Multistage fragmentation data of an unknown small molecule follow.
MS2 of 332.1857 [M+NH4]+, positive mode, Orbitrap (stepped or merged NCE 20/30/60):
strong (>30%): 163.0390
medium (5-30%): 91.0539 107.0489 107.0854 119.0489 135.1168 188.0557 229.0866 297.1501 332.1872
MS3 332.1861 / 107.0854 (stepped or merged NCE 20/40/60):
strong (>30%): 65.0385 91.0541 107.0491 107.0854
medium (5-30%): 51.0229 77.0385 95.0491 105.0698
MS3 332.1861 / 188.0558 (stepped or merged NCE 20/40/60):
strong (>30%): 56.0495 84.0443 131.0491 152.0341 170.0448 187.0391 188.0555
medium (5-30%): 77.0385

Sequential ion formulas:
C19H26NO4+, minus C11H15NO4 gives C8H11+
FORMULA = C19H22O4
SMILES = CC(C)=CC(O)CC(C)=CCOc1ccc2ccc(=O)oc2c1
NAME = Anisocoumarin h
